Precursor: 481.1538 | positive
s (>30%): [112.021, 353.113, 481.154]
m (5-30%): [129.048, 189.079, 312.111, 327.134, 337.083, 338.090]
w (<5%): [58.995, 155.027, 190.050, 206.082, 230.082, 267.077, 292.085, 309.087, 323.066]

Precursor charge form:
[M+H]+
What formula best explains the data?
C24H24N4O5S
Which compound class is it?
Ethers
Substructure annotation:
methoxy, urea, benzene ring, pyridine, thiazole
Proposed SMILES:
s1ccnc1C(C)NC(=O)Nc1ccc(Oc2ccnc3cc(OC)c(OC)cc23)cc1OC
Instrument:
Orbitrap ID-X
CE:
merged NCE 20/45/60
